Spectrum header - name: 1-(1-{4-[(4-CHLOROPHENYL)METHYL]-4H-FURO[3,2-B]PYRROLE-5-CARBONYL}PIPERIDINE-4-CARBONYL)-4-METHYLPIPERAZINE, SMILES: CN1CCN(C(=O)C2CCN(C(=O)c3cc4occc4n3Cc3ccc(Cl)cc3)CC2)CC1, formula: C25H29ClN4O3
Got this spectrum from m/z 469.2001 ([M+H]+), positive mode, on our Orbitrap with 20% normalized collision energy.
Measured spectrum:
mass | relative abundance | assignment
194.1654 | 0.038 | C11H20N3+
210.1603 | 0.023 | C11H20N3O+
212.1760 | 0.061 | C11H22N3O+
238.1552 | 1.000 | C12H20N3O2+
256.1656 | 0.022 | 
258.0317 | 0.662 | C14H9ClNO2+
469.2005 | 0.204 | C25H30ClN4O3+
